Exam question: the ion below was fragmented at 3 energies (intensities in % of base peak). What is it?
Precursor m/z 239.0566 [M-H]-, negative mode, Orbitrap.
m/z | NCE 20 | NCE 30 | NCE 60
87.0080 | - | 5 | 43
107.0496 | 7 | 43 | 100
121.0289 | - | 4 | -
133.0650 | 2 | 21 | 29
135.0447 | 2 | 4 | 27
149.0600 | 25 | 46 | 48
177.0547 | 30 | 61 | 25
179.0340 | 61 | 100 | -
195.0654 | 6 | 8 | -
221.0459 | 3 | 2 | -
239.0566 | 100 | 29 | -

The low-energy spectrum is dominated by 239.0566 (C11H11O6-), the high-energy spectrum by 107.0496 (C7H7O-).
For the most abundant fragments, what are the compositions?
179.0340 C9H7O4-, 177.0547 C10H9O3-, 149.0600 C9H9O2-, 135.0447 C8H7O2-, 133.0650 C9H9O-, 107.0496 C7H7O-, 87.0080 C3H3O3-
Determine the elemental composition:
C11H12O6
Chemical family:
Phenylpropanoids and polyketides / Phenylpropanoic acids
Suggested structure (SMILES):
O=C(O)CC(O)(Cc1ccc(O)cc1)C(=O)O
Putative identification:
Eucomic acid
